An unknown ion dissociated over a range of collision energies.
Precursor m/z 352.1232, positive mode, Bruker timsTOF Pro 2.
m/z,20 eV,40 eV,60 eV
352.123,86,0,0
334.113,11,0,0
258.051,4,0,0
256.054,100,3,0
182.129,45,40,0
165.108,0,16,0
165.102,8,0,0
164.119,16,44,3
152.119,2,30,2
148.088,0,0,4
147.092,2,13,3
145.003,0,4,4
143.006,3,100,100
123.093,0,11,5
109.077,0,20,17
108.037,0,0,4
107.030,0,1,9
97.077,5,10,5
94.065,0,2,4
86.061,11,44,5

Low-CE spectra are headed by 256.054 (C12H12ClFNO2+); high-CE spectra are headed by 143.006 (C7H5ClF+).
{"adduct": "[M+H]+", "formula": "C17H19ClFN3O2", "smiles": "Cc1nn(C)cc1C1OCCC1NC(=O)Cc1cccc(Cl)c1F"}
